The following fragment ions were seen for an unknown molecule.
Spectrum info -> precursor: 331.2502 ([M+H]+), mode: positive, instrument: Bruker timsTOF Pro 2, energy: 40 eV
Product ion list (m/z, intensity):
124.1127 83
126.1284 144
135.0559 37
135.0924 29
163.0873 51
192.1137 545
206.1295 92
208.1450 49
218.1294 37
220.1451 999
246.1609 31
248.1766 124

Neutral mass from [M+H]+: 331.2502 - 1.0073 = 330.2429 Da.
Note: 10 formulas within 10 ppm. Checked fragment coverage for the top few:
C16H31FN4O2 -0.5 ppm, 10%
C19H30N4O +2.9 ppm, 100%
C12H27FN10 +7.6 ppm, 12%
The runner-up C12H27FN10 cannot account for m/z 163.0873, which C19H30N4O explains as C9H11N2O+.
Looks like C19H30N4O is the answer: fragments fit, +2.9 ppm, RDBE 7.
Fragment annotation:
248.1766 C14H22N3O+, loss of C5H9N
220.1451 C12H18N3O+, loss of C7H13N
206.1295 C11H16N3O+, loss of C8H15N
192.1137 C10H14N3O+, loss of C9H17N
163.0873 C9H11N2O+, loss of C10H20N2
126.1284 C8H16N+, loss of C11H15N3O
124.1127 C8H14N+, loss of C11H17N3O
Putative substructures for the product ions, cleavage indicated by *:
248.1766 *CCCN(CC*)c1ccc(C(=O)NCCC)cn1
163.0873 *c1ccc(C(=O)NCCC)cn1
The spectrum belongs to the C19H30N4O compound CCCNC(=O)c1ccc(N2CCCN(C3CCCC3)CC2)nc1.
